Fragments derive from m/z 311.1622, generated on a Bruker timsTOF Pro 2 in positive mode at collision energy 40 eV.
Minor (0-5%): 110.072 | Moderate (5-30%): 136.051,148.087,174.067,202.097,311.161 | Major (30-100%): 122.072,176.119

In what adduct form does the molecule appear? [M+H]+
Formula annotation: C16H18N6O
Candidate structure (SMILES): Cc1cc(N2CCC(n3c(=O)[nH]c4cccnc43)CC2)ncn1
